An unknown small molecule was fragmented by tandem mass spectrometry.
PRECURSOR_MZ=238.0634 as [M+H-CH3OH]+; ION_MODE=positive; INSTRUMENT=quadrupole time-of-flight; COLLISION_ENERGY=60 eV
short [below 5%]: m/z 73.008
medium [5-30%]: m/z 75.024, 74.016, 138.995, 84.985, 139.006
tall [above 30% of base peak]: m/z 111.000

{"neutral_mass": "269.0819", "precursor_ion": "C12H13ClNO2+", "fragments": "111.000 C6H4Cl+; 75.024 C6H3+; 74.016 C6H2+", "formula": "C13H16ClNO3", "rdbe": "6", "groups": "ester; amide; methoxy; benzene ring; aryl chloride", "name": "methyl 3-[(3-chlorophenyl)formamido]-2,2-dimethylpropanoate", "smiles": "COC(=O)C(C)(C)CNC(=O)c1cccc(Cl)c1"}
